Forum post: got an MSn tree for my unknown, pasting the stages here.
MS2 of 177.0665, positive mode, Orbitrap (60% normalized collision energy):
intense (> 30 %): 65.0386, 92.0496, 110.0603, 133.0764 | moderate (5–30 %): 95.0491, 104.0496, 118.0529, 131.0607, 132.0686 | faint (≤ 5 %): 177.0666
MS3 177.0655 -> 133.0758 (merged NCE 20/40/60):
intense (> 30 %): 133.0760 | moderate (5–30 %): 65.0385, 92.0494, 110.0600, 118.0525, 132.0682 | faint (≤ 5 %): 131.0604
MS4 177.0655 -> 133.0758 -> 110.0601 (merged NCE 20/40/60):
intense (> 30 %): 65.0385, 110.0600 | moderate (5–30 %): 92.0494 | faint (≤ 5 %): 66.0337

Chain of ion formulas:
C9H9N2O2+ -(CO2)-> C8H9N2+
1. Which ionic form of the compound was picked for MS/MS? [M+H]+
2. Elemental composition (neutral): C9H8N2O2
3. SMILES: Cc1ccn2c(C(=O)O)cnc2c1
4. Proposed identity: 7-methylimidazo[1,2-a]pyridine-3-carboxylic acid
